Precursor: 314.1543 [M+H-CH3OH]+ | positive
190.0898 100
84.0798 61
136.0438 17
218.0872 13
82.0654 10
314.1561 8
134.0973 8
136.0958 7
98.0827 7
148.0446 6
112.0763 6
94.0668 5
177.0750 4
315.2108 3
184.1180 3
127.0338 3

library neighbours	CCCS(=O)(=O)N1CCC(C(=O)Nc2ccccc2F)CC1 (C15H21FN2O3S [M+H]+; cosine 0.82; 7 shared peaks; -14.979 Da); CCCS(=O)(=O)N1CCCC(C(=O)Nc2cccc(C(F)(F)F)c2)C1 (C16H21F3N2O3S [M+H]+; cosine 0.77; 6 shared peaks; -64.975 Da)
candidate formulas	C15H27N3O4S (+2.9 ppm), C12H26ClF2N5O2 (-3.1 ppm), C15H30ClF2NOS (+8.0 ppm), C12H23N7O5 (-8.2 ppm), C12H29Cl2N5O2 (+9.9 ppm); 47 CHNOPSFCl formulas within 10 ppm
formula	C15H27N3O4S
fragments	190.0898 C8H16NO2S+, 148.0446 C5H10NO2S+, 136.0438 C4H10NO2S+, 84.0798 C5H10N+, 82.0654 C5H8N+
smiles	CCCS(=O)(=O)N1CCC(c2nc(C(C)(CC)OC)no2)CC1
name	4-[3-(2-methoxybutan-2-yl)-1,2,4-oxadiazol-5-yl]-1-(propane-1-sulfonyl)piperidine
instrument	Bruker timsTOF Pro 2
collision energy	stepped 20/40/60 eV
ccs	176.6
